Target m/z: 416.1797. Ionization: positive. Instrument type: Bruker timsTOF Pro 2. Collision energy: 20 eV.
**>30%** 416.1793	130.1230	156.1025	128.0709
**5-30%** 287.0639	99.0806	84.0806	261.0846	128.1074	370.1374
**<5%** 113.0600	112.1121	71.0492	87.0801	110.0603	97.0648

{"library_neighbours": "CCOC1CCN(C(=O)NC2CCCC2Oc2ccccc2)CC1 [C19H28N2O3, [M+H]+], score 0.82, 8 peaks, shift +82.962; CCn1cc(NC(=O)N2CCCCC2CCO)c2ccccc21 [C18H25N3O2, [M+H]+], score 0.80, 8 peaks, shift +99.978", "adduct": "[M+H]+", "candidate_formulas": "C19H24F3N3O4 (+1.3 ppm), C13H26F5N3O6 (-4.2 ppm), C15H31FN3O5PS (+4.4 ppm); 119 CHNOPSFCl formulas within 10 ppm", "formula": "C19H24F3N3O4", "name": "3-(3-ethoxycyclobutyl)-3-methyl-1-{2-oxo-1-[3-(trifluoromethoxy)phenyl]pyrrolidin-3-yl}urea", "smiles": "CCOC1CC(N(C)C(=O)NC2CCN(c3cccc(OC(F)(F)F)c3)C2=O)C1"}
